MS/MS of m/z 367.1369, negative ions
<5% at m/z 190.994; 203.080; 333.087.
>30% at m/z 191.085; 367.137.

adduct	[M-H]-
neutral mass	368.1440
formula	C14H28N2O5S2
smiles	CS(=O)(=O)NCC1CCCN(S(=O)(=O)CCC2CCOCC2)C1
instrument	Bruker timsTOF Pro 2
collision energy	20 eV
ccs	206.4
